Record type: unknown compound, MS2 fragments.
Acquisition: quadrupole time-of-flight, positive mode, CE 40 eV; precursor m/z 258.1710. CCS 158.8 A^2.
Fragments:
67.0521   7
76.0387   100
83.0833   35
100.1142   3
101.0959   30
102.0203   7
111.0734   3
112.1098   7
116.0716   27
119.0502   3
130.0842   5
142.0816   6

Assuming [M+H]+, subtracting the adduct gives 258.1710 - 1.0073 = 257.1637 Da for the neutral.
Neutral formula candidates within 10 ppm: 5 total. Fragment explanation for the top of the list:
C14H19N5 -1.3 ppm, 15%
C13H23NO4 +3.9 ppm, 72%
C11H20FN5O -5.7 ppm, 71%
Coverage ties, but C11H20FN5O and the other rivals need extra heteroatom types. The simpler C13H23NO4 is right (+3.9 ppm; RDBE 3).
Assigned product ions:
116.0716 C5H10NO2+, loss of C8H14O2
101.0959 C6H13O+, loss of C7H11NO3
76.0387 C2H6NO2+, loss of C11H18O2
For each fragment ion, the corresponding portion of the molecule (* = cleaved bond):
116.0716 *OCC(=O)NC(*)(C)C
76.0387 *NC(=O)CO*
Confirmed: CC(C)(NC(=O)COCC1CC1)C(C)(C)C(=O)O (C13H23NO4).
